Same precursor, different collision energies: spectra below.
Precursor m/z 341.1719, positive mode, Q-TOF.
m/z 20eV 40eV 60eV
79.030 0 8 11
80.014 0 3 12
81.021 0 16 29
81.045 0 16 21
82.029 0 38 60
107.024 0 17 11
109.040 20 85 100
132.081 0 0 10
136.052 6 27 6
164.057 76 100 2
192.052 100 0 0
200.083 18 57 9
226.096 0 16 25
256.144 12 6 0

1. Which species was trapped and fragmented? [M+H]+
2. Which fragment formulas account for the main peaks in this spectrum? 192.052 C7H6N5O2+; 164.057 C6H6N5O+; 132.081 C9H10N+
3. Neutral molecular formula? C17H20N6O2
4. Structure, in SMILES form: CCC(C)c1ccc(NC(=O)Cn2nnc3c(cnn3C)c2=O)cc1
